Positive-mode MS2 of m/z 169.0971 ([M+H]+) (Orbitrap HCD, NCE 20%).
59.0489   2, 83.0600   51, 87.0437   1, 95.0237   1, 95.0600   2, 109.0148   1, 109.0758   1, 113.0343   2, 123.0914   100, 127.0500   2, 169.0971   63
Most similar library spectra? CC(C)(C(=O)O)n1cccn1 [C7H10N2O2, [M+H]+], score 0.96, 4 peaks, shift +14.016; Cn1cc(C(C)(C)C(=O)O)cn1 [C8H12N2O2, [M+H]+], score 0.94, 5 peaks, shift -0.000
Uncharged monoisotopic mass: 168.0899
Composition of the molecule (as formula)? C8H12N2O2
MS2 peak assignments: 123.0914 C7H11N2+, 83.0600 C4H7N2+
Suggested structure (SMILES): Cc1ccn(C(C)(C)C(=O)O)n1
